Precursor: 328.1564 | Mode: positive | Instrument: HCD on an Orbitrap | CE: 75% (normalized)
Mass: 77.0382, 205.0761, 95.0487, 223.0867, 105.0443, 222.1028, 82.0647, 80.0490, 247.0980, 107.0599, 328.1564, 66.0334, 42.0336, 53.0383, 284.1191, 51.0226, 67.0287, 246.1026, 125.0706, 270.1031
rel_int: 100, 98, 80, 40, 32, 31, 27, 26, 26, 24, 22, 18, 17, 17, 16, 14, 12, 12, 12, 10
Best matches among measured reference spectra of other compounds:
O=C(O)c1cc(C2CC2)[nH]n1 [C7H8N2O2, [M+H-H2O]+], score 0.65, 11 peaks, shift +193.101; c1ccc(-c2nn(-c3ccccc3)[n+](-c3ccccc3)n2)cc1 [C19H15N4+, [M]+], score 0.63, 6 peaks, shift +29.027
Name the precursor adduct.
[M+H]+
Based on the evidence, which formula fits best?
C20H17N5
Fragment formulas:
205.0761 C14H9N2+; 105.0443 C6H5N2+; 77.0382 C6H5+
Tentative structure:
Cc1cc(C)nc(Nc2nc(-c3ccccc3)c3ccccc3n2)n1
